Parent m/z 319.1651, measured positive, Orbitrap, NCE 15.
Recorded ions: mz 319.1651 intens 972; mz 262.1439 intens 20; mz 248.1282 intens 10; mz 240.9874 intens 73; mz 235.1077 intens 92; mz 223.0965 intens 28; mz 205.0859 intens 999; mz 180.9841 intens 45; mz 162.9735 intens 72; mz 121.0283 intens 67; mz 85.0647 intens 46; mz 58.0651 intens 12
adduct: [M+H]+
neutral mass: 318.1580
precursor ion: C17H23N2O4+
fragments: 235.1077 C12H15N2O3+, 205.0859 C12H13O3+, 121.0283 C7H5O2+, 85.0647 C5H9O+
formula: C17H22N2O4
rdbe: 8
groups: amide, lactam, benzene ring, piperazine
smiles: CN1CCN(C(=O)c2cccc(OCC3CCCO3)c2)CC1=O
